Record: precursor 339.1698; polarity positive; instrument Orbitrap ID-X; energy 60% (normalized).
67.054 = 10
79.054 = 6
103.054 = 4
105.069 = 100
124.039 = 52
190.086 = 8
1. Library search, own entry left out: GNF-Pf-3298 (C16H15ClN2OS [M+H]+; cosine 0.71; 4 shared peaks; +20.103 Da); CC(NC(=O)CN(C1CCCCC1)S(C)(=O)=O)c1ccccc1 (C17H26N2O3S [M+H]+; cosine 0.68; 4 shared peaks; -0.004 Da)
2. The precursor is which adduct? [M+H]+
3. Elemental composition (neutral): C20H22N2O3
4. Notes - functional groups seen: amide, imide, benzene ring
5. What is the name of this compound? 2-(1,3-dioxo-1,3,3a,4,7,7a-hexahydro-2H-4,7-methanoisoindol-2-yl)-N-(1-phenylethyl)propanamide
6. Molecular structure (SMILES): CC(NC(=O)C(C)N1C(=O)C2C3C=CC(C3)C2C1=O)c1ccccc1
